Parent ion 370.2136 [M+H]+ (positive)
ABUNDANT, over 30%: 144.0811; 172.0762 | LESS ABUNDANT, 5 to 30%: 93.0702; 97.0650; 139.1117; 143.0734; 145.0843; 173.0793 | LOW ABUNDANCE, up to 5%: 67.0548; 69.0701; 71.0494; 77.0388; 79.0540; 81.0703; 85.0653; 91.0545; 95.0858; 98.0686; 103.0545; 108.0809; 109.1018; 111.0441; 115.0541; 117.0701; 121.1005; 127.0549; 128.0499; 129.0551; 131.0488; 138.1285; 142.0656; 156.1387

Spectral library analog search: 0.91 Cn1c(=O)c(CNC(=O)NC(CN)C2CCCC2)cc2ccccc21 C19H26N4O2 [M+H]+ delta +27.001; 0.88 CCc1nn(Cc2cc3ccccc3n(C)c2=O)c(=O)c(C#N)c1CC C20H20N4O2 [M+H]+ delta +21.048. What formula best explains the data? C21H27N3O3. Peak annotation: 172.0762 C11H10NO+, 144.0811 C10H10N+, 97.0650 C6H9O+. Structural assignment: Cn1c(=O)c(CNC(=O)N2CC(C)(C)C2C2CCCO2)cc2ccccc21. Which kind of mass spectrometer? Bruker timsTOF Pro 2. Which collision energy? 60 eV. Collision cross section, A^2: 191.5.
